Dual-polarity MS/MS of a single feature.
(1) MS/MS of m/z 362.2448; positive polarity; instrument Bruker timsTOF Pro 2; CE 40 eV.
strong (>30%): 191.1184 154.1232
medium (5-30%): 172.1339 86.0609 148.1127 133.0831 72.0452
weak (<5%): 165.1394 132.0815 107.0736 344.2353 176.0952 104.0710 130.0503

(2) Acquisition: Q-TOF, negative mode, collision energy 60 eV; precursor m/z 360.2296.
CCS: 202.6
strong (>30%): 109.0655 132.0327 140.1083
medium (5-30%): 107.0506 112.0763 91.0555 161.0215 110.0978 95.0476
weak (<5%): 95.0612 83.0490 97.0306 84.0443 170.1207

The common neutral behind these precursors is 361.2375 from 362.2448 as [M+H]+; 361.2369 from 360.2296 as [M-H]-.
- Composition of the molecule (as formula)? C20H31N3O3
- Determine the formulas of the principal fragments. from the [M+H]+ precursor, 191.1184 C11H15N2O+; 172.1339 C9H18NO2+; 154.1232 C9H16NO+; 148.1127 C10H14N+; 86.0609 C4H8NO+
- Top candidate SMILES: CC(C)(C)c1ccncc1CNC(=O)N1CCOCC1C1CCCC1O
